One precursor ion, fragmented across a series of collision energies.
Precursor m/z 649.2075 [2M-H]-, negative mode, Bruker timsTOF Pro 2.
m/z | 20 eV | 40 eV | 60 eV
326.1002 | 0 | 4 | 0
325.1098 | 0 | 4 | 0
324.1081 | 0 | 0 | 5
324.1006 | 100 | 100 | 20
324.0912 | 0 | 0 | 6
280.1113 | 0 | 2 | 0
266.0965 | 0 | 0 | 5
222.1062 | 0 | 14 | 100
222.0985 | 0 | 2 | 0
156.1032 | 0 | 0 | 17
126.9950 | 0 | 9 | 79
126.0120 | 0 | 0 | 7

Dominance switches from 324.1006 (C16H19ClNO4-) to 222.1062 (C13H17ClN-) across the collision energy range.
Which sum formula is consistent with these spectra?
C16H20ClNO4
Q: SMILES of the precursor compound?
O=C(O)CC1CCCN(C(=O)COc2ccc(Cl)cc2)CC1
Best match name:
2-{1-[2-(4-chlorophenoxy)acetyl]azepan-4-yl}acetic acid
